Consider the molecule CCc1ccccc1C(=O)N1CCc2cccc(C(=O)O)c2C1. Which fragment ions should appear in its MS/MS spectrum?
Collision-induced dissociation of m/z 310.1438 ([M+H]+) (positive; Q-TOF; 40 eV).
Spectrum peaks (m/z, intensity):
strong (>30%): 105.0703 [C8H9+] 133.0653 [C9H9O+]
medium (5-30%): 79.0547 [C6H7+] 91.0547 [C7H7+] 103.0546 [C8H7+] 115.0546 [C9H7+]
weak (<5%): 77.0392 [C6H5+]
